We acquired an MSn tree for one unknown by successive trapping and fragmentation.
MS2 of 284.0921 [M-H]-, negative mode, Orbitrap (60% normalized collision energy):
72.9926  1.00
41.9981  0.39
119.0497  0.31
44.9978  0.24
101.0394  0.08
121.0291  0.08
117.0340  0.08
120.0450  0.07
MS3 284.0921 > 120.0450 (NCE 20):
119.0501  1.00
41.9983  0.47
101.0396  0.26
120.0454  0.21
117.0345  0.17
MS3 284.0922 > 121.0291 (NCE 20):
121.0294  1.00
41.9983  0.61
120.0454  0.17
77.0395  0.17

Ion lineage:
C16H14NO4- -(C9H8O3)-> C7H6NO-
Which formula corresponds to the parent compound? C16H15NO4
How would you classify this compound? Benzene and substituted derivatives / Benzoic acids and derivatives
What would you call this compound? N-Benzoyl-(2R,3S)-3-phenylisoserine
Report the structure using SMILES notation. OC(C(=O)O)C(NC(=O)c1ccccc1)c1ccccc1
